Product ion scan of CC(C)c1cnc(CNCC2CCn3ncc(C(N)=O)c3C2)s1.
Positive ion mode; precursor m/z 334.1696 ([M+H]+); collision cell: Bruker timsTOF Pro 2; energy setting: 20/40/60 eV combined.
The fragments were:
77.0395 ... 12; 79.0552 ... 16 [C6H7+]; 85.0115 ... 5
113.0299 ... 9 [C5H7NS+]; 113.0425 ... 28; 128.0534 ... 59 [C6H10NS+]
140.0534 ... 39 [C7H10NS+]; 161.0716 ... 26 [C9H9N2O+]; 162.1033 ... 9 [C9H12N3+]
190.0982 ... 56 [C10H12N3O+]; 317.1438 ... 100 [C16H21N4OS+]; 334.1704 ... 42 [C16H24N5OS+]
